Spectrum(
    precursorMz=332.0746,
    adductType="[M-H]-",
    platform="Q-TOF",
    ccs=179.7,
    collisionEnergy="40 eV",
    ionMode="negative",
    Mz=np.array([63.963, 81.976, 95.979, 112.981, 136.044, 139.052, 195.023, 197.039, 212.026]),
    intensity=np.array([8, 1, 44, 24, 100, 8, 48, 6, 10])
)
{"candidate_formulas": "C10H13F2N7O2S (-0.2 ppm), C12H19N3O4S2 (+0.5 ppm), C20H12FNO3 (+5.3 ppm); 77 CHNOPSFCl formulas within 10 ppm", "formula": "C12H19N3O4S2", "precursor_ion": "C12H18N3O4S2-", "rdbe": "5", "groups": "amide, methoxy, sulfonamide, thiazole", "smiles": "COC1CC1C(=O)Nc1ncc(S(=O)(=O)NC(C)(C)C)s1"}
